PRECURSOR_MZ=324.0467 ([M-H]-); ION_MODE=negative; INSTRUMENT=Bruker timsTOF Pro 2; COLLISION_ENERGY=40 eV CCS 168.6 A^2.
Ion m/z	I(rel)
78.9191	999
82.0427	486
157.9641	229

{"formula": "C12H16BrN5O", "groups": "amide; aryl bromide", "smiles": "CCn1cnnc1CCNC(=O)c1cc(Br)cn1C"}
